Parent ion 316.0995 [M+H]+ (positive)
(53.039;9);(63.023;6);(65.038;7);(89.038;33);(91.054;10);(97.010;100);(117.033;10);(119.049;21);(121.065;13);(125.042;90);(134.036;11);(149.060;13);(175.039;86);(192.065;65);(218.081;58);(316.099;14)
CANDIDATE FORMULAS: C18H10FN5 (+0.6 ppm), C17H17NO3S (-2.2 ppm), C10H20ClFN3O3P (+2.3 ppm); 24 CHNOPSFCl formulas within 5 ppm
FORMULA: C17H17NO3S
RDBE: 10
SMILES: COc1cccc2cc(C(=O)NC(C)Cc3cccs3)oc12
INSTRUMENT: Orbitrap ID-X, MSn scans merged into one pseudo-MS2
COLLISION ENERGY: NCE 15/20/40/60 merged
